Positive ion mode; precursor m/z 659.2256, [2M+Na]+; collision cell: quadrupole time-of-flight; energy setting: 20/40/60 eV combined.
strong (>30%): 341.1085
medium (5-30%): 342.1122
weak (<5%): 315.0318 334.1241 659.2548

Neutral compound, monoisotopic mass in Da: 318.1191
Molecular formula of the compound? C14H17F3N2O3
